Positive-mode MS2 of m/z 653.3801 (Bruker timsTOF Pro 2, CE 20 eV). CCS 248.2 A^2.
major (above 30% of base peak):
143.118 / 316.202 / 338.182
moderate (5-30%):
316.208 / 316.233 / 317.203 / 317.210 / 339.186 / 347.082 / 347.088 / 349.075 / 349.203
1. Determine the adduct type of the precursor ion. [2M+Na]+
2. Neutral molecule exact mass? 315.1947
3. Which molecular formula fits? C18H25N3O2
4. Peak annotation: 143.118 C7H15N2O+
5. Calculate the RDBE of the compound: 8
6. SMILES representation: O=C(NCc1ccc(C2CC2)cc1)N1CCN2CCOCC2C1
